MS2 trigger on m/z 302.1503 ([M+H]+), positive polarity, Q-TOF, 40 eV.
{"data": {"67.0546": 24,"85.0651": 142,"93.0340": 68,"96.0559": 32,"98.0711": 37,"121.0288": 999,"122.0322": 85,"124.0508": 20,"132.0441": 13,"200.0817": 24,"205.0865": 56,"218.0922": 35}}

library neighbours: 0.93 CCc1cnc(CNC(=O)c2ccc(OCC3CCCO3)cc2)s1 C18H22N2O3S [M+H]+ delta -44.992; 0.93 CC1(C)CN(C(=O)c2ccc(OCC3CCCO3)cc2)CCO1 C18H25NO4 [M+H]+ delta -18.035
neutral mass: 301.1426
candidate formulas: C16H19N3O3 (+1.3 ppm), C14H21F2N3S (+2.0 ppm), C11H20ClN7O (+4.1 ppm), C9H24N3O6P (+9.1 ppm), C14H18F3N3O (+9.4 ppm); 31 CHNOPSFCl formulas within 10 ppm
formula: C16H19N3O3
fragments: 205.0865 C12H13O3+, 121.0288 C7H5O2+, 98.0711 C4H8N3+, 93.0340 C6H5O+, 85.0651 C5H9O+
rdbe: 9
name: N-(1-methyl-1H-pyrazol-4-yl)-4-[(oxolan-2-yl)methoxy]benzamide
smiles: Cn1cc(NC(=O)c2ccc(OCC3CCCO3)cc2)cn1
